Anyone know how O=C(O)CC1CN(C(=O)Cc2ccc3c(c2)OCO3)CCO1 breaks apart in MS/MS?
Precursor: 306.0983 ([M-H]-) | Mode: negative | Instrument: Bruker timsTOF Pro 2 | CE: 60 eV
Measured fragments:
132.023=100 C8H4O2-
133.030=70 C8H5O2-
107.050=57 C7H7O-
104.027=33 C7H4O-
93.034=30 C6H5O-
89.040=27 C7H5-
105.035=25 C7H5O-
77.040=14 C6H5-
